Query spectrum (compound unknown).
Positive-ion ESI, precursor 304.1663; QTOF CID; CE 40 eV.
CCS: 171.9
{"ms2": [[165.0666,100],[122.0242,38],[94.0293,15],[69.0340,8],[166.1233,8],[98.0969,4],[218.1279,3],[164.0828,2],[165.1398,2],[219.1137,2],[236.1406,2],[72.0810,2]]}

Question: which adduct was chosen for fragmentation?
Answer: [M+H]+
Question: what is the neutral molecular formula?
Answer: C16H21N3O3
Question: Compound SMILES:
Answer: CC1(C)CN(C(=O)C2CC2)CCN1C(=O)c1cncc(O)c1
Question: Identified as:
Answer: 5-(4-cyclopropanecarbonyl-2,2-dimethylpiperazine-1-carbonyl)pyridin-3-ol
